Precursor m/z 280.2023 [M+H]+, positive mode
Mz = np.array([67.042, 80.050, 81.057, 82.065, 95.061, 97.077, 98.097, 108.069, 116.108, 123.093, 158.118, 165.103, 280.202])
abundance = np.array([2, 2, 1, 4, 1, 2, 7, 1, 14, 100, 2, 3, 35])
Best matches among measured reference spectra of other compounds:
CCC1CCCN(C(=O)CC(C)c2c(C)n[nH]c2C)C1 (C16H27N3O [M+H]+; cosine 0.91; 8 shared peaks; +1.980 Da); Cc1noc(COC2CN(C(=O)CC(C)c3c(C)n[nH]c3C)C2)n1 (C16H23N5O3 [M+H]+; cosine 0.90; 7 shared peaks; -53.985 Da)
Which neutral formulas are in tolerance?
C15H25N3O2 (+1.2 ppm), C13H30NO3P (-4.7 ppm), C14H30ClNO2 (-5.3 ppm); 8 CHNOPSFCl formulas within 10 ppm
Best-fit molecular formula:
C15H25N3O2
Fragment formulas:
123.093 C7H11N2+, 116.108 C6H14NO+, 98.097 C6H12N+, 82.065 C5H8N+
Name:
3-(3,5-dimethyl-1H-pyrazol-4-yl)-1-(3-ethyl-4-hydroxypyrrolidin-1-yl)butan-1-one
Molecular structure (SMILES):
CCC1CN(C(=O)CC(C)c2c(C)n[nH]c2C)CC1O
Instrument:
Bruker timsTOF Pro 2
Which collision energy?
stepped 20/40/60 eV
Collision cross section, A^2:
172.6
